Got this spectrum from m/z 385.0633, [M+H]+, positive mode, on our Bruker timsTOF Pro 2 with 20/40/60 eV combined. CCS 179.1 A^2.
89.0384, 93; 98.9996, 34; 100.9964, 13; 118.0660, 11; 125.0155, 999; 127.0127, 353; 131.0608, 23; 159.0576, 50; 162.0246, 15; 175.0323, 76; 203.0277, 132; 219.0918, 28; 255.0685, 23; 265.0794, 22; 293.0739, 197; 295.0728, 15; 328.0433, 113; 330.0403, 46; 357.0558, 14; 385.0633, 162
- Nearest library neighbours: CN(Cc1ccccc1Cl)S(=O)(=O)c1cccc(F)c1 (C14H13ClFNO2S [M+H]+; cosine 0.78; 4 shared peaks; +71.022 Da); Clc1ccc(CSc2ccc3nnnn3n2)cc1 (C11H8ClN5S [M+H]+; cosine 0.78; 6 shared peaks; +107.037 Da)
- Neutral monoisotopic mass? 384.0560
- Which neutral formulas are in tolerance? C17H13ClN6OS (0.0 ppm), C9H14ClF5N6OS (+0.5 ppm), C18H14ClN4O2P (+4.5 ppm), C13H12F4N2O7 (-5.3 ppm), C21H15Cl2FN2 (-9.4 ppm); 212 CHNOPSFCl formulas within 10 ppm
- Composition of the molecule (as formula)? C17H13ClN6OS
- Substructure-indicative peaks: 125.0155 = chlorobenzyl
- Total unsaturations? 14
- What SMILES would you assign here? O=C(CSc1nc2ccccc2c2nnnn12)NCc1ccccc1Cl
